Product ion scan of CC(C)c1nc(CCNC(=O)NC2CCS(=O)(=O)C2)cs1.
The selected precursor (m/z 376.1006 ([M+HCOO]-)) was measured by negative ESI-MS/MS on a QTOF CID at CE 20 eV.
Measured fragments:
> 117.0011;0.36
> 212.0863;1.00
> 330.0943;0.99
> 376.1004;0.19
